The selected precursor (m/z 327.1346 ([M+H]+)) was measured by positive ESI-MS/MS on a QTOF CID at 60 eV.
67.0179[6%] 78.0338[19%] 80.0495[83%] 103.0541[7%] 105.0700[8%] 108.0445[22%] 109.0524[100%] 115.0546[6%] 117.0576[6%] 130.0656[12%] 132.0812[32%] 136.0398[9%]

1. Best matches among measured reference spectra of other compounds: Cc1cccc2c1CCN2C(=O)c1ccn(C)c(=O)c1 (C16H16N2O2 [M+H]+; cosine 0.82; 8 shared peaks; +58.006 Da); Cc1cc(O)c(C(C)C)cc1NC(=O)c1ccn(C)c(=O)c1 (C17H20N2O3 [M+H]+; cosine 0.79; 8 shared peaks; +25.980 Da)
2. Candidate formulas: C12H24Cl2N4O2 (-0.9 ppm), C18H18N2O4 (+2.0 ppm), C11H23N2O7P (+9.3 ppm); 55 CHNOPSFCl formulas within 10 ppm
3. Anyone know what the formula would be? C18H18N2O4
4. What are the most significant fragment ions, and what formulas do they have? 132.0812 C9H10N+, 109.0524 C6H7NO+, 80.0495 C5H6N+
5. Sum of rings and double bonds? 11
6. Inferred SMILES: COC(=O)C1c2ccccc2CCN1C(=O)c1ccn(C)c(=O)c1
7. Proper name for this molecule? methyl 2-(1-methyl-2-oxo-1,2-dihydropyridine-4-carbonyl)-1,2,3,4-tetrahydroisoquinoline-1-carboxylate
